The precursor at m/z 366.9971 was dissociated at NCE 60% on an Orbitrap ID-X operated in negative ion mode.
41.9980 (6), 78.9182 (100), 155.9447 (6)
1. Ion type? [M+Cl]-
2. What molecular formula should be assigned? C14H13BrN4O
3. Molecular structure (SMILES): O=C(NC1CN(c2ccccn2)C1)c1cncc(Br)c1
4. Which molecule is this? 5-bromo-N-[1-(pyridin-2-yl)azetidin-3-yl]pyridine-3-carboxamide
